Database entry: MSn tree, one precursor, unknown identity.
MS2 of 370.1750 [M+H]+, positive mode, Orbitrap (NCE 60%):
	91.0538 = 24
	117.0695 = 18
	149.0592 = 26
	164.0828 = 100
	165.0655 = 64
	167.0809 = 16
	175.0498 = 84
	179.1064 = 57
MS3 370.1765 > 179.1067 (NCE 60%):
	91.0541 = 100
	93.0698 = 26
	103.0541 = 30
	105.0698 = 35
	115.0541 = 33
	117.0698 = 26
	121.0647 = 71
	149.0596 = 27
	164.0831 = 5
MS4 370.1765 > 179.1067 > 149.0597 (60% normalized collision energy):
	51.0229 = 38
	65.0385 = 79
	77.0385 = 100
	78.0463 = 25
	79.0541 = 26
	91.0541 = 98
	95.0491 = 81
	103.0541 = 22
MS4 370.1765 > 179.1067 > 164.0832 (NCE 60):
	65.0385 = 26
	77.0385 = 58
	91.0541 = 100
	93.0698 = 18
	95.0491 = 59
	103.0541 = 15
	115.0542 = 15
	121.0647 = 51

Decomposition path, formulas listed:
C20H24N3O4+ -(C9H9N3O2)-> C11H15O2+ -(C2H6)-> C9H9O2+
C20H24N3O4+ -(C9H9N3O2)-> C11H15O2+ -(CH3)-> C10H12O2+
What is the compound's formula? C20H23N3O4. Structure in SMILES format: [nH]1c(=O)n(C)c2cc(C(=O)NC(C)c3cc(OC)c(OC)cc3C)ccc12.
